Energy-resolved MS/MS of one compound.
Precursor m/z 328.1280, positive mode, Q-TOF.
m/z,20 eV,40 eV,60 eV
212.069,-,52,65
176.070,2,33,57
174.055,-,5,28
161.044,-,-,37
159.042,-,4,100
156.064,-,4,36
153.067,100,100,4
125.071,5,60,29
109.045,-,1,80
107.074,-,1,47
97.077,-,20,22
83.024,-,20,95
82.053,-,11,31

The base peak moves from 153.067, C7H9N2O2+, at the lowest energy to 159.042, C8H6F3+, at the highest.
{"adduct": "[M+H]+", "fragments": "212.069 C11H9F3N+, 161.044 C7H6F3N+, 159.042 C8H6F3+, 153.067 C7H9N2O2+, 125.071 C6H9N2O+, 97.077 C5H9N2+, 83.024 C3H3N2O+, 82.053 C4H6N2+", "formula": "C15H16F3N3O2", "smiles": "Cc1noc(CCCC(=O)Nc2ccc(C)c(C(F)(F)F)c2)n1"}
